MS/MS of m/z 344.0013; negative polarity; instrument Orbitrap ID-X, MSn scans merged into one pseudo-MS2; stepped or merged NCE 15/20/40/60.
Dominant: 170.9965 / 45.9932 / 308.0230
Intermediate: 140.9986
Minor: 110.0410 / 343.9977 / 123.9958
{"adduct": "[M+Cl]-", "neutral_mass": "309.0316", "candidate_formulas": "C13H9ClFN3O3 (+0.8 ppm), C10H10ClF2N3O4 (-2.9 ppm), C8H10Cl2FN7O (+3.6 ppm), C9H2F3N9O (-5.0 ppm); 35 CHNOPSFCl formulas within 5 ppm", "formula": "C13H9ClFN3O3", "smiles": "O=C(Nc1ccc(F)cc1)Nc1ccc(Cl)c([N+](=O)[O-])c1", "name": "DTHIB"}
